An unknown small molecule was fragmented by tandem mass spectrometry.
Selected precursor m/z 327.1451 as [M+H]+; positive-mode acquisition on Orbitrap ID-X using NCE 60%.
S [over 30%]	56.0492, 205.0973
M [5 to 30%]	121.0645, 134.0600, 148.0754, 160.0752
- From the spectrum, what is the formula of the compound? C17H18N4O3
- Canonical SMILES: COc1ccccc1N1CCN(CC(=O)Nc2cccnc2)C1=O
